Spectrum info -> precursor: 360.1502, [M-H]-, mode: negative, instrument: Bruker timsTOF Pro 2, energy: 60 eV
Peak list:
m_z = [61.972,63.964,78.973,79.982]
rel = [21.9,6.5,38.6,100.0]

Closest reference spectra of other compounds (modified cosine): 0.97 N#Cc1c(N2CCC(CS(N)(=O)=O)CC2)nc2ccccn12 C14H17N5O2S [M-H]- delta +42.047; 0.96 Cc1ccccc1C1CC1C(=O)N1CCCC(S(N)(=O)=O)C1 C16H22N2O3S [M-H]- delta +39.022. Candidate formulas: C17H23N5O2S (+0.6 ppm), C12H23F4N5OS (+4.2 ppm), C16H27NO6S (+4.3 ppm), C14H22ClF2N7 (-5.1 ppm); 66 CHNOPSFCl formulas within 10 ppm. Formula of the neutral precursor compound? C17H23N5O2S. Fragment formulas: 79.982 H2NO2S-, 78.973 HNO2S-, 63.964 O2S-, 61.972 NOS-. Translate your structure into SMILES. CCc1cc(N2CCC(CS(N)(=O)=O)CC2)nc(-c2ccncc2)n1. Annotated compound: {1-[6-ethyl-2-(pyridin-4-yl)pyrimidin-4-yl]piperidin-4-yl}methanesulfonamide.
